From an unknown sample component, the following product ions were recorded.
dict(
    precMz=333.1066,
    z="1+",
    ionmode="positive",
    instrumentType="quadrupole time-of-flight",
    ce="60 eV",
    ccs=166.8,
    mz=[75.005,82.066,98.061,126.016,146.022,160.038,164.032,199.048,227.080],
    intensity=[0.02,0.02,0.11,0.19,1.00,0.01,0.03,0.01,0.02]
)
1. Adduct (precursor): [M+H]+
2. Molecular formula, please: C14H15F3N2O4
3. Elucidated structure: COCC1(C(=O)O)CCCN1C(=O)c1ccc(C(F)(F)F)cn1
